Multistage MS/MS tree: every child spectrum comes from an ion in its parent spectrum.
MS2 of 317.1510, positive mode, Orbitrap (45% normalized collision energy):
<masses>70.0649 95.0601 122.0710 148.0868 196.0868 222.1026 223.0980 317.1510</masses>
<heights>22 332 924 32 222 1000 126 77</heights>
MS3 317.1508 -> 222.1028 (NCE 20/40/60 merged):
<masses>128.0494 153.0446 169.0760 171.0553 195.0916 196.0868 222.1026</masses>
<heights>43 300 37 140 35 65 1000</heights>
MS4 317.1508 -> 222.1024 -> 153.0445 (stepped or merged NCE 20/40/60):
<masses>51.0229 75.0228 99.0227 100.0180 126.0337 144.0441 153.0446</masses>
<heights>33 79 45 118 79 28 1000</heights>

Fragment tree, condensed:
C18H17N6+ -(C4H5N3)-> C14H12N3+ -(C4H7N)-> C10H5N2+
adduct: [M+H]+
formula: C18H16N6
smiles: N#Cc1cc2ccccc2nc1N1CCN(c2ccncn2)CC1
